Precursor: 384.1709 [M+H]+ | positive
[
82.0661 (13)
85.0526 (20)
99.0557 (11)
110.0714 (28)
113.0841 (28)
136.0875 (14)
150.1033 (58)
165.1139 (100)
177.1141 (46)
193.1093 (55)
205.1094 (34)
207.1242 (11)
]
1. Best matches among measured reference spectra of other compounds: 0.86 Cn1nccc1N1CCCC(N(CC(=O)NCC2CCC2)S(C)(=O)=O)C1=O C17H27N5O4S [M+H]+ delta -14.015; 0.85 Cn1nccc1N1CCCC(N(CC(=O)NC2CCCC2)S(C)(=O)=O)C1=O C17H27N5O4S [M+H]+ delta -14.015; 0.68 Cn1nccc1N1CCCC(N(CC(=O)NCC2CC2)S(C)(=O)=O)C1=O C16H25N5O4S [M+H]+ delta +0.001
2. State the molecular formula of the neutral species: C16H25N5O4S
3. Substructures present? amide; lactam; sulfonamide; pyrrolidine; pyrazole
4. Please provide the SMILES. O=S(C)(=O)N(CC(=O)N1CCCC1)C1CCCN(c2ccnn2C)C1=O
5. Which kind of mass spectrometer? Bruker timsTOF Pro 2
6. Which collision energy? 60 eV
7. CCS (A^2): 186.1
